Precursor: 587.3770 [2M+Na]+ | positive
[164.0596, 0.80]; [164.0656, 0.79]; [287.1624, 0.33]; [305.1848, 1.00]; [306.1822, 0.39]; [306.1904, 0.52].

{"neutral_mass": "282.1943", "formula": "C15H26N2O3", "precursor_ion": "C30H52N4NaO6+", "smiles": "C(O)(CN1CCCC1=O)CN1CCOCC12CCCC2", "name": "1-(2-hydroxy-3-{9-oxa-6-azaspiro[4.5]decan-6-yl}propyl)pyrrolidin-2-one", "instrument": "Bruker timsTOF Pro 2", "collision_energy": "60 eV", "ccs": "244.6"}
